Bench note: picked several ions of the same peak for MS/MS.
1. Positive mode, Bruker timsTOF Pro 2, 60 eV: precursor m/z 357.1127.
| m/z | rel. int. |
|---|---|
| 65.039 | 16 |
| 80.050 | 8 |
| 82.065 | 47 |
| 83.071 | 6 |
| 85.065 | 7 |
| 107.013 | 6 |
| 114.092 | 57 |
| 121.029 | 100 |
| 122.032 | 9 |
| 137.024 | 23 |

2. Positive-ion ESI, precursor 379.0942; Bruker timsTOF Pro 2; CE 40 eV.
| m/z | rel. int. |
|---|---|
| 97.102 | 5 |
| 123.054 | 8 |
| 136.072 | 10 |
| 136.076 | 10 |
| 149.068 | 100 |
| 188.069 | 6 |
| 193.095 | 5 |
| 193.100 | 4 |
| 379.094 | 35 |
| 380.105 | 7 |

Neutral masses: 356.1054 from 357.1127 as [M+H]+, 356.1050 from 379.0942 as [M+Na]+.
Formula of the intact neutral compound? C15H20N2O6S
For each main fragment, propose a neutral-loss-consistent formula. from the [M+H]+ precursor, 121.029 C7H5O2+; 114.092 C6H12NO+; 82.065 C5H8N+; 80.050 C5H6N+; 65.039 C5H5+
Give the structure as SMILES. CNC(=O)C1(COC)CCCN1S(=O)(=O)c1ccc2c(c1)OCO2
